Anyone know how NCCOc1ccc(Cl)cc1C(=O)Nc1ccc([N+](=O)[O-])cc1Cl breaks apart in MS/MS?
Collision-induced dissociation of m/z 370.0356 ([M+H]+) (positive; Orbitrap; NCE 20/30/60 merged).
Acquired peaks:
44.0496	32	C2H6N+
46.0289	5	CH4NO+
70.0288	5
125.0153	49	C7H6Cl+
153.0103	42	C8H6ClO+
154.9895	8	C7H4ClO2+
173.0118	2	C6H6ClN2O2+
180.0215	15	C9H7ClNO+
198.0321	100	C9H9ClNO2+
370.0364	3	C15H14Cl2N3O4+
